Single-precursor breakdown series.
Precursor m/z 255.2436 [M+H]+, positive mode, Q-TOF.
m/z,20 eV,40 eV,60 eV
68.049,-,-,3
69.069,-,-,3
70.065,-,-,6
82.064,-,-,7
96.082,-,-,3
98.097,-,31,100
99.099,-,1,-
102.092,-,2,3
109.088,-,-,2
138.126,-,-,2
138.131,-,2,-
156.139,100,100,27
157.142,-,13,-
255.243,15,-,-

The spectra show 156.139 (C9H18NO+) as the strongest signal at low energy, with 98.097 (C6H12N+) taking its place at high energy.
Formula: C15H30N2O
Smiles: CC(O)CN1CCC(CNCC2CCCC2)CC1
